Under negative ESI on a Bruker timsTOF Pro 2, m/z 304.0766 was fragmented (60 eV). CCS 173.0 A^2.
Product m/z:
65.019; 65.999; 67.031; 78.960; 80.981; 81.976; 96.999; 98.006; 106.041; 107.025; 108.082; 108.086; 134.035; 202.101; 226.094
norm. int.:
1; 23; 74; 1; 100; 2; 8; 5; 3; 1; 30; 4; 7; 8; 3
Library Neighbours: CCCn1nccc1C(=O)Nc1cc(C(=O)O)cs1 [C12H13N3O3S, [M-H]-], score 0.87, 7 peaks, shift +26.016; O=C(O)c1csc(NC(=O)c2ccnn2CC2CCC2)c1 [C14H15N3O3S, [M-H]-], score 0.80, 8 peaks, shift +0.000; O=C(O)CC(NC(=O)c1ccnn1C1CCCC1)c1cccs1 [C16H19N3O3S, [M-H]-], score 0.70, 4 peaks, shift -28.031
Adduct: [M-H]-
Neutral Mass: 305.0834
Formula: C14H15N3O3S
Precursor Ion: C14H14N3O3S-
Fragments: 96.999 C4H3NS-; 80.981 C4HS-; 67.031 C3H3N2-
Name: 5-(1-cyclopentyl-1H-pyrazole-5-amido)thiophene-3-carboxylic acid
Smiles: O=C(O)c1csc(NC(=O)c2ccnn2C2CCCC2)c1
